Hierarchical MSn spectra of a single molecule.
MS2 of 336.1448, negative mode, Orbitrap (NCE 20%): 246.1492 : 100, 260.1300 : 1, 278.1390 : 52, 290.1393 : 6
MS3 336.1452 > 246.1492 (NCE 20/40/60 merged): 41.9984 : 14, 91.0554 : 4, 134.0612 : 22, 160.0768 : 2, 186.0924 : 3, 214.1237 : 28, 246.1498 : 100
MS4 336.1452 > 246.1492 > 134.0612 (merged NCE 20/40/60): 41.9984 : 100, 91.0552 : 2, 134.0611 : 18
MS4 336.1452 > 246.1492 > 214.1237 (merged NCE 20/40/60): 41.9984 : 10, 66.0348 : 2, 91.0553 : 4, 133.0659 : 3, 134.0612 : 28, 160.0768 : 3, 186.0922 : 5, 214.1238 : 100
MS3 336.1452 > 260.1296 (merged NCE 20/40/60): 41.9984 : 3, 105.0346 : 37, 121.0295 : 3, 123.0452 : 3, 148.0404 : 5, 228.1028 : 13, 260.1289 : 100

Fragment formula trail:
C17H22NO6- -(C2H2O4)-> C15H20NO2- -(C7H12O)-> C8H8NO-
C17H22NO6- -(C2H2O4)-> C15H20NO2- -(CH4O)-> C14H16NO-
C17H22NO6- -(C2H4O3)-> C15H18NO3-
Give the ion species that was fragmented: [M+HCOO]-
Give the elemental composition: C16H21NO4
Inferred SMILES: COC1CCCCC1NC(=O)c1cccc(CC(=O)O)c1
